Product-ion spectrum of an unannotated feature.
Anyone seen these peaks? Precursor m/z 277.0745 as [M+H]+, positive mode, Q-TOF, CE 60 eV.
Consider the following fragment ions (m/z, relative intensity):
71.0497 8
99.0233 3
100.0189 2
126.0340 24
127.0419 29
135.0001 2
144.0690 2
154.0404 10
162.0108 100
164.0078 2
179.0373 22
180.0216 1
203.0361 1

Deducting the [M+H]+ adduct from the precursor gives 277.0745 - 1.0073 = 276.0672 Da.
Note: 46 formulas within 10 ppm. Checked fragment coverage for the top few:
C14H13ClN2O2 +2.4 ppm, 99%
C13H13N2O3P +3.1 ppm, 99%
C12H12N4O2S -3.2 ppm, 99%
Equal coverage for C14H13ClN2O2 and C13H13N2O3P in the MS/MS; the formula we report is C14H13ClN2O2 (+2.4 ppm, RDBE 9).
Fragment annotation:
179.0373 C9H8ClN2+, loss of C5H6O2
162.0108 C9H5ClN+, loss of C5H9NO2
127.0419 C9H5N+, loss of C5H9ClNO2
126.0340 C9H4N+, loss of C5H10ClNO2
71.0497 C4H7O+, loss of C10H7ClN2O
Fragment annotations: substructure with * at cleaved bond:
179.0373 *Nc1cc(Cl)c2ccccc2n1
162.0108 *c1cc(Cl)c2ccccc2n1
127.0419 *c1cc(*)c2ccccc2n1
126.0340 *c1cc(*)c2ccccc2n1
The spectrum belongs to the C14H13ClN2O2 compound O=C(Nc1cc(Cl)c2ccccc2n1)C1CCCO1.
